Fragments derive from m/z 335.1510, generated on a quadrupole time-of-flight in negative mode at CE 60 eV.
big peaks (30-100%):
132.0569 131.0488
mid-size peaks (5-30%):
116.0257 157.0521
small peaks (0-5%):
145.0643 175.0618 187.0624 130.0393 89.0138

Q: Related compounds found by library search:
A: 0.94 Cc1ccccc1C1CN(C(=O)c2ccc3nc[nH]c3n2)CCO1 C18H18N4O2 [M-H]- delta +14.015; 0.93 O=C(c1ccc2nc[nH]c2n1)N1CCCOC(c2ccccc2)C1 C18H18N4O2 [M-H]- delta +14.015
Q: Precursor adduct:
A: [M-H]-
Q: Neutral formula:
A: C19H20N4O2
Q: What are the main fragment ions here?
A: 157.0521 C8H5N4-; 132.0569 C7H6N3-; 131.0488 C9H7O-; 116.0257 C6H2N3-
Q: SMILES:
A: c1ccc(C2(CO)CCN(C(=O)c3ccnc4[nH]c(C)nc34)C2)cc1
